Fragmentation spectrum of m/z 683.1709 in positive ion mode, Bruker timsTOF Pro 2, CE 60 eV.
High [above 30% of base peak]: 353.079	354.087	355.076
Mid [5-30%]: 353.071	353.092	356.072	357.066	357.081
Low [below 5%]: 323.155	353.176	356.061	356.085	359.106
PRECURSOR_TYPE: [2M+Na]+
Assigned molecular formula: C15H20Cl2N2O2
